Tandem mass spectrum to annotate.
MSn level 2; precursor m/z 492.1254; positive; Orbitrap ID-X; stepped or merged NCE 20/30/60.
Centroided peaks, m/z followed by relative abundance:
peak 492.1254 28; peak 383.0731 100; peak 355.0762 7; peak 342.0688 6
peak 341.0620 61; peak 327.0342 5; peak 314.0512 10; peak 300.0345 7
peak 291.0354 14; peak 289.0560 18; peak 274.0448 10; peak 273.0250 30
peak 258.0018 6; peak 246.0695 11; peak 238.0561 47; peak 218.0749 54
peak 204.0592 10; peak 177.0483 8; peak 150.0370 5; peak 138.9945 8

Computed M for [M+H]+: 492.1254 - 1.0073 = 491.1181
formula_candidates=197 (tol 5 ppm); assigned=C25H22ClN5O2S; error=-0.3 ppm; rdbe=17
Assign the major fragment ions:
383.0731 C19H16ClN4OS+, loss of C6H7NO
341.0620 C17H14ClN4S+, loss of C8H9NO2
314.0512 C16H13ClN3S+, loss of C9H10N2O2
289.0560 C15H14ClN2S+, loss of C10H9N3O2
246.0695 C12H12N3OS+, loss of C13H11ClN2O
218.0749 C11H12N3S+, loss of C14H11ClN2O2
204.0592 C10H10N3S+, loss of C15H13ClN2O2
Bond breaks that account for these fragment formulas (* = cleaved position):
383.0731 *C(=O)CC1N=C(c2ccc(Cl)cc2)c2c(sc(C)c2C)-n2c(C)nnc21
341.0620 *C1N=C(c2ccc(Cl)cc2)c2c(sc(C)c2C)-n2c(C)nnc21
The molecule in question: birabresib (C25H22ClN5O2S), SMILES Cc1sc2c(c1C)C(c1ccc(Cl)cc1)=NC(CC(=O)Nc1ccc(O)cc1)c1nnc(C)n1-2.
A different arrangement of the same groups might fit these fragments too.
